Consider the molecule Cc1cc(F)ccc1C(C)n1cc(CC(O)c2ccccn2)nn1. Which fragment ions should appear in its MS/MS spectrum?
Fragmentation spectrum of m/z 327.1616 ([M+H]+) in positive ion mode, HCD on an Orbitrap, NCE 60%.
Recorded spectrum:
{"ms2": {"137.0758": [1.00, "C9H10F+"],"118.0648": 0.91,"115.0540": [0.63, "C9H7+"],"117.0696": [0.57, "C9H9+"],"91.0539": [0.46, "C7H7+"],"117.0573": 0.27,"108.0441": [0.20, "C6H6NO+"],"145.0758": 0.18,"96.0441": 0.13,"135.0602": [0.10, "C9H8F+"],"106.0648": [0.06, "C7H8N+"],"146.0598": 0.05,"109.0445": [0.05, "C7H6F+"],"116.0619": 0.03,"80.0492": [0.03, "C5H6N+"],"163.0864": 0.03,"124.0390": 0.03,"110.0597": [0.02, "C6H8NO+"],"134.0598": 0.02,"78.0336": [0.02, "C5H4N+"]}}
